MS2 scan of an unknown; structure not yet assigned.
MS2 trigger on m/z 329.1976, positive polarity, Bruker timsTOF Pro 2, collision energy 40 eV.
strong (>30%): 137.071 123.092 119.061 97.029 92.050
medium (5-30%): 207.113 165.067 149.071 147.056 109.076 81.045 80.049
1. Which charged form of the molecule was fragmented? [M+H]+
2. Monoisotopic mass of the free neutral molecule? 328.1899
3. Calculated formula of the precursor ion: C18H25N4O2+
4. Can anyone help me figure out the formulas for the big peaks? 137.071 C7H9N2O+; 123.092 C7H11N2+; 119.061 C7H7N2+; 97.029 C5H5O2+; 92.050 C6H6N+
5. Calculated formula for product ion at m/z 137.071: C7H9N2O+
6. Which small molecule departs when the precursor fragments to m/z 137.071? C11H16N2O
7. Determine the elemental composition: C18H24N4O2
8. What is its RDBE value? 9
9. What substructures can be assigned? amide; pyridine; pyrazole
10. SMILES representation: CC(C)n1cc(C2OCCC2C(=O)N(C)Cc2ccccn2)cn1
